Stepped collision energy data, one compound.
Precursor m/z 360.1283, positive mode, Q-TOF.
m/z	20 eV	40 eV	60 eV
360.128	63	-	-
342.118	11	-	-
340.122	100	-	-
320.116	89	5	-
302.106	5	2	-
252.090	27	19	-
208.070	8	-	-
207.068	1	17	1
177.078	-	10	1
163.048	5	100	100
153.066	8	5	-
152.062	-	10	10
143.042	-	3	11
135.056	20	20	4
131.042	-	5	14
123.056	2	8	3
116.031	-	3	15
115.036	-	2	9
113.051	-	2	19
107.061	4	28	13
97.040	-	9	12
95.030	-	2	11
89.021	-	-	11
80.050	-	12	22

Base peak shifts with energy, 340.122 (C14H16F2N5O3+) first, then 163.048 (C6H6F3N2+) at the top of the ramp.
1. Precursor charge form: [M+H]+
2. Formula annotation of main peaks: 342.118 C14H15F3N5O2+; 340.122 C14H16F2N5O3+; 320.116 C14H15FN5O3+; 163.048 C6H6F3N2+; 135.056 C7H7N2O+; 116.031 C5H4F2N+; 113.051 C5H6FN2+; 107.061 C6H7N2+
3. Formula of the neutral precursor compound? C14H16F3N5O3
4. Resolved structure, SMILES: Cc1cn(CC(=O)NC2COCC2Oc2cn[nH]c2)nc1C(F)(F)F
